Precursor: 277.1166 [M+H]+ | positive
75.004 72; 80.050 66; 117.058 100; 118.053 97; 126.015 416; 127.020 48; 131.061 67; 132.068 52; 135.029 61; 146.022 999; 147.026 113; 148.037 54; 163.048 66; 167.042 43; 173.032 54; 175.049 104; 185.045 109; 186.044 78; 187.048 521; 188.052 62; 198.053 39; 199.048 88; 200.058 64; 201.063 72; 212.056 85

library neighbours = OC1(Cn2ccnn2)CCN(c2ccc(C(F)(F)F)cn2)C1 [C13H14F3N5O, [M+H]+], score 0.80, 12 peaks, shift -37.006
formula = C12H15F3N2O2
smiles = COC1CC(CO)N(c2cc(C(F)(F)F)ccn2)C1
instrument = Bruker timsTOF Pro 2
collision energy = 60 eV
ccs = 156.3
